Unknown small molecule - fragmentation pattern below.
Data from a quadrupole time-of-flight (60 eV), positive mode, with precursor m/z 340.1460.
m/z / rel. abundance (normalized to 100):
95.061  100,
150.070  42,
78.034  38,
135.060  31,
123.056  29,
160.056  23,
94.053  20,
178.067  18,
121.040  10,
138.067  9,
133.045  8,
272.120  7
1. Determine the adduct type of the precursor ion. [M+H]+
2. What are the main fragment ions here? 272.120 C15H15FN3O+, 178.067 C10H9FNO+, 160.056 C10H7FN+, 135.060 C9H8F+, 133.045 C9H6F+, 121.040 C6H5N2O+, 95.061 C5H7N2+, 78.034 C5H4N+
3. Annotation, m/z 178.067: C10H9FNO+
4. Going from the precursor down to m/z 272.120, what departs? C4H4O
5. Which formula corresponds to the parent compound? C19H18FN3O2
6. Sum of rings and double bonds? 12
7. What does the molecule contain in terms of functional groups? amide, benzene ring, pyridine, aryl fluoride
8. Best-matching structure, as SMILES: O=C(Nc1cc(C(=O)N2CCc3c(F)cccc3C2)ccn1)C1CC1
